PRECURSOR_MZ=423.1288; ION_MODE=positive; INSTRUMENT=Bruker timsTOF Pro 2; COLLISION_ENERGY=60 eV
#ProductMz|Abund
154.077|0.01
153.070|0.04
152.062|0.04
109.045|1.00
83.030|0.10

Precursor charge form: [M+H]+. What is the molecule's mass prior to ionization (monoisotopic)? 422.1213. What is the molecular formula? C22H19FN4O2S. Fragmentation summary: 153.070 C12H9+; 109.045 C7H6F+. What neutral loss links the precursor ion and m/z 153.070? C10H11FN4O2S. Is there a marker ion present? 109.045 = fluorobenzyl. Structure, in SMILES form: Cc1c(NS(=O)(=O)c2cccc(-c3ccccc3)c2)nnn1Cc1cccc(F)c1.
